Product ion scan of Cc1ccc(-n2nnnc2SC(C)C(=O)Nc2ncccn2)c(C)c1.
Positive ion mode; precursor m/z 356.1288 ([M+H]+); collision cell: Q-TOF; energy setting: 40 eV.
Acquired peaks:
[
{79.029, 9} = C4H3N2+
{96.056, 100} = C4H6N3+
{106.041, 3} = C5H4N3+
{108.056, 7} = C5H6N3+
{113.017, 6}
{120.056, 12} = C6H6N3+
{122.035, 45} = C5H4N3O+
{136.051, 25} = C6H6N3O+
{145.076, 3}
{147.095, 7}
{150.066, 10} = C7H8N3O+
{154.044, 26} = C6H8N3S+
{177.048, 3}
{182.039, 79} = C7H8N3OS+
{184.036, 5}
{205.080, 8}
]
Ion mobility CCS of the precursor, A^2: 186.6
